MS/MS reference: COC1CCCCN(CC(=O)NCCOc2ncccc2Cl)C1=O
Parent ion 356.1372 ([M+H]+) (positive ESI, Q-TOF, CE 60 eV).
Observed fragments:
strong (>30%): 96.082 [C6H10N+] 98.097 [C6H12N+]
medium (5-30%): 128.108 [C7H14NO+] 167.119 [C9H15N2O+]
weak (<5%): 72.046 [C3H6NO+] 79.056 [C6H7+] 81.058 [C5H7N+] 94.066 [C6H8N+]
